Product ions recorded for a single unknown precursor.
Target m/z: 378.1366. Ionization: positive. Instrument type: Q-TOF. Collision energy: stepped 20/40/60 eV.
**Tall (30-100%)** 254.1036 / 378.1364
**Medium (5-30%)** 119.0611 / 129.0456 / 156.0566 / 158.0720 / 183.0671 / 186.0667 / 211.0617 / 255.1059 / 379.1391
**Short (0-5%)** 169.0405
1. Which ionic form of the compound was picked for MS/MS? [M+H]+
2. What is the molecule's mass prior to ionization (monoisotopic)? 377.1288
3. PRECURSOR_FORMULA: C20H17FN5O2+
4. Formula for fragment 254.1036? C13H12N5O+
5. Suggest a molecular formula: C20H16FN5O2
6. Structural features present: benzene ring, pyrazole, pyrimidine, aryl fluoride
7. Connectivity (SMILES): O=c1[nH]c(N2CCOc3cccc(F)c3C2)nc2c1cnn2-c1ccccc1
